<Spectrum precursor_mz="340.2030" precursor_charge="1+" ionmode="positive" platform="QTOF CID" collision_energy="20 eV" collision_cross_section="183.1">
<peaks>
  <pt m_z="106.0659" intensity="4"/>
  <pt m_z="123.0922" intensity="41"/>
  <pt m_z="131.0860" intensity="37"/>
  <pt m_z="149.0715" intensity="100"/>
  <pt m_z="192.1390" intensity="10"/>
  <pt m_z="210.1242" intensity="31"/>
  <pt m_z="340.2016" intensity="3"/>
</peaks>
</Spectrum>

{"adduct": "[M+H]+", "neutral_mass": "339.1947", "formula": "C20H25N3O2", "rdbe": "10", "smiles": "c1ccc2c(c1)C(N(CCO)C(=O)NCc1ncccc1C)CCC2"}
